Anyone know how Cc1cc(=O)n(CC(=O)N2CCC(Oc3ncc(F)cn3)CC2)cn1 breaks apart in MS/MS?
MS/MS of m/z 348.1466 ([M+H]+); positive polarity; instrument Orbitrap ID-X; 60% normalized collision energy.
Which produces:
m/z (Th) | 55.018 | 55.054 | 56.049 | 82.065 | 84.044 | 84.080 | 95.060 | 111.055 | 115.030 | 123.055 | 141.066 | 151.050
Relative intensity | 1.00 | 0.04 | 0.07 | 0.04 | 0.05 | 0.51 | 0.07 | 0.30 | 0.19 | 0.45 | 0.97 | 1.00
label | C3H3O+ | C4H7+ | C3H6N+ | C5H8N+ | C4H6NO+ | C5H10N+ | C5H7N2+ | C5H7N2O+ | C4H4FN2O+ | C6H7N2O+ | - | C7H7N2O2+
